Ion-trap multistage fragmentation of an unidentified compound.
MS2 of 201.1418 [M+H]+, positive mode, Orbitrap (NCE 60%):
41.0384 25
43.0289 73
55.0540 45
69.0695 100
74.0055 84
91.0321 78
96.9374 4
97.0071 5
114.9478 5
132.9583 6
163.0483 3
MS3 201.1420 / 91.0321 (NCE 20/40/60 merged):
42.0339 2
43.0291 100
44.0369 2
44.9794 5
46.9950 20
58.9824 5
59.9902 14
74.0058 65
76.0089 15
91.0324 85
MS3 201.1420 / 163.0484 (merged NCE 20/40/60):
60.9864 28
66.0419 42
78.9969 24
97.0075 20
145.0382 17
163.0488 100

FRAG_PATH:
C10H21N2S+, minus C8H14 gives C2H7N2S+
Formula: C10H20N2S
Smiles: CC1(C)CCC(C)(C)NC(SC)=N1
